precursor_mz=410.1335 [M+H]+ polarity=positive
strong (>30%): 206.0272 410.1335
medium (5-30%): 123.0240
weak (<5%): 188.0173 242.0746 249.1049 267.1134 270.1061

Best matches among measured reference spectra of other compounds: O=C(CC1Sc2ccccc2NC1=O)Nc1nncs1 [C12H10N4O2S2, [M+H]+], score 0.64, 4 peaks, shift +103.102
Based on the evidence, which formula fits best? C22H20FN3O2S
Which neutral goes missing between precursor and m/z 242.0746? C9H9FO2
Which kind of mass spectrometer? Orbitrap ID-X
Energy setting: NCE 20
